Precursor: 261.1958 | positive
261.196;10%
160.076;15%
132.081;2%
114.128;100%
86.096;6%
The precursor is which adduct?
[M+H]+
What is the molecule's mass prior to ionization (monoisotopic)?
260.1889
Predicted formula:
C16H24N2O
Q: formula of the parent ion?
C16H25N2O+
Name:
ropinirole
Canonical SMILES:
CCCN(CCC)CCc1cccc2c1CC(=O)N2
Instrument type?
Orbitrap ID-X
CE:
30% (normalized)
